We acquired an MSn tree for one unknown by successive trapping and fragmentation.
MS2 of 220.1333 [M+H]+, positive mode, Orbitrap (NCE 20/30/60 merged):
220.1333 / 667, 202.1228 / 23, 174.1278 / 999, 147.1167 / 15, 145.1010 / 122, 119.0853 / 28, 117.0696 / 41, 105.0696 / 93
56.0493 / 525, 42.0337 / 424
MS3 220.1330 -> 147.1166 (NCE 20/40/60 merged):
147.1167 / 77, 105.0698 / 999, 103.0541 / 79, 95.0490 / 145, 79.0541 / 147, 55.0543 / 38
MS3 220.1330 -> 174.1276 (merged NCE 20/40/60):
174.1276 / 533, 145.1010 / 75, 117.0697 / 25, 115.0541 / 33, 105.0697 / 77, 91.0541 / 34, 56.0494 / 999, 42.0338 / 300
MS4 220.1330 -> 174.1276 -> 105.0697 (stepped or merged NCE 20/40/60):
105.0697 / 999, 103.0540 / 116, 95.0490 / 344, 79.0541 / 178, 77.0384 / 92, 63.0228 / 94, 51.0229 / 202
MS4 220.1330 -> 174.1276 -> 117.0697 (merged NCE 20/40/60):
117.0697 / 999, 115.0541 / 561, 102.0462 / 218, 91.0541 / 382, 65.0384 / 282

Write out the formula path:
C13H18NO2+ -(C2H3NO2)-> C11H15+
C13H18NO2+ -(CH2O2)-> C12H16N+ -(C4H7N)-> C8H9+
C13H18NO2+ -(CH2O2)-> C12H16N+ -(C3H7N)-> C9H9+
{"formula": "C13H17NO2", "smiles": "Cc1ccc(C2(C(=O)O)CCNCC2)cc1"}
